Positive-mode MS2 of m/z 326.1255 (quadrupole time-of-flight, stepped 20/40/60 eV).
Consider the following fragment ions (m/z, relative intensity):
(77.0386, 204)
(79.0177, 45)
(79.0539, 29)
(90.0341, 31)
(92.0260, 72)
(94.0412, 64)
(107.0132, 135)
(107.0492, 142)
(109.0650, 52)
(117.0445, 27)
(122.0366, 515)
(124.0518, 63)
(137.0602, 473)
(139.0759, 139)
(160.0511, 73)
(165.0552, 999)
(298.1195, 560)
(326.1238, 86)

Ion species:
[M+H]+
Determine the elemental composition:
C16H15N5O3
Canonical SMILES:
COc1cc(OC)cc(C(=O)Nc2cccc(-c3nnn[nH]3)c2)c1
